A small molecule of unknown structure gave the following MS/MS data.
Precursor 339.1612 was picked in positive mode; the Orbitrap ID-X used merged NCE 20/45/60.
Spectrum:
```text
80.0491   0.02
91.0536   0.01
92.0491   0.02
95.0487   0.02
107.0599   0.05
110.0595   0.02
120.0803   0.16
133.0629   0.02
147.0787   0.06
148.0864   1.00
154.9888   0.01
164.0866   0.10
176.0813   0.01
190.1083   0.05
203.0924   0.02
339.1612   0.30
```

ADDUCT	[M+H]+
NEUTRAL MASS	338.1543
PRECURSOR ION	C19H20FN4O+
FRAGMENTS	164.0866 C10H11FN+; 148.0864 C8H10N3+; 147.0787 C8H9N3+
FORMULA	C19H19FN4O
RDBE	12
GROUPS	amide, benzene ring, pyridine, pyrazole, aryl fluoride
SMILES	Cc1cc(C(=O)N2CCc3cc(F)cc(C)c3C2)c2c(C)[nH]nc2n1
